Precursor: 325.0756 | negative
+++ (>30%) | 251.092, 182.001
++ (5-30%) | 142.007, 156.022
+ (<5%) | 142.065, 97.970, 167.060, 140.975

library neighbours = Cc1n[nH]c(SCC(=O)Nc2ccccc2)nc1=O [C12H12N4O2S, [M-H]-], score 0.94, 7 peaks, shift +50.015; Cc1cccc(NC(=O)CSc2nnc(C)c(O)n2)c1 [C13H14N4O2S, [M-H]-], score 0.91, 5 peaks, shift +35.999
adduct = [M-H]-
formula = C16H14N4O2S
fragments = 182.001 C6H4N3O2S-; 156.022 C5H6N3OS-; 142.007 C4H4N3OS-
smiles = Cc1n[nH]c(SCC(=O)Nc2ccc3ccccc3c2)nc1=O
instrument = Orbitrap ID-X
collision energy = NCE 30%
